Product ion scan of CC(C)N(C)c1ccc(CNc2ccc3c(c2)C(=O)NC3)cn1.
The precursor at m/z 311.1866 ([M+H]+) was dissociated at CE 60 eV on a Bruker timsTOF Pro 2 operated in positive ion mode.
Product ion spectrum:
Large: m/z 107.0611 [C6H7N2+],121.0767 [C7H9N2+]
Medium: m/z 80.0505 [C5H6N+],93.0579 [C6H7N+],94.0656 [C6H8N+],105.0454 [C6H5N2+]
Small: m/z 92.0502 [C6H6N+]
Collision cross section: 178.7
